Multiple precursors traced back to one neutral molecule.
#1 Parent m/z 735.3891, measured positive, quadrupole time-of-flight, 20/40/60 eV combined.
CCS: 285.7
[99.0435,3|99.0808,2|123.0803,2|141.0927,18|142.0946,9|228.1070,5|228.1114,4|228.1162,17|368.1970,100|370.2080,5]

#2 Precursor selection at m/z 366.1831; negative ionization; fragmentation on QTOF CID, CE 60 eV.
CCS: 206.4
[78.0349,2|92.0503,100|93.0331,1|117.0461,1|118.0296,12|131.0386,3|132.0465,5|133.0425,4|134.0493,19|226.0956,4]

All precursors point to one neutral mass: 367.1909 from 735.3891 as [2M+H]+, 367.1904 from 366.1831 as [M-H]-.
formula: C21H25N3O3
fragments: from the [2M+H]+ precursor, 368.1970 C21H26N3O3+; 228.1114 C13H14N3O+; 141.0927 C8H13O2+
smiles: O=C(CCC1CCCCO1)Nc1ccc(C(=O)NCc2ccncc2)cc1
name: 4-[3-(oxan-2-yl)propanamido]-N-[(pyridin-4-yl)methyl]benzamide
